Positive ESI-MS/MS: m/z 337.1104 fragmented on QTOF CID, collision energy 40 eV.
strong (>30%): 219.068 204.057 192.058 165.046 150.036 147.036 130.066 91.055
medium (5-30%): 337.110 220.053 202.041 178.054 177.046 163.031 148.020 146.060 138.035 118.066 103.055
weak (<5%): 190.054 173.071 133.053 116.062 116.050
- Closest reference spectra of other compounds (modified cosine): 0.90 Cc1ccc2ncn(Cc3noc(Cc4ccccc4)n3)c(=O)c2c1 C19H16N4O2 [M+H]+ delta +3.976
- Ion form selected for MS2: [M+H]+
- Possible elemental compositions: C15H22F2O2S2 (+0.6 ppm), C10H20N6O3S2 (-2.1 ppm), C18H13FN4O2 (+2.6 ppm), C9H17ClN8O4 (-8.9 ppm), C16H12F4N4 (+9.9 ppm); 84 CHNOPSFCl formulas within 10 ppm
- Which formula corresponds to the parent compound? C18H13FN4O2
- Predicted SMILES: Fc1ccc2c(=O)n(Cc3noc(Cc4ccccc4)n3)cnc2c1
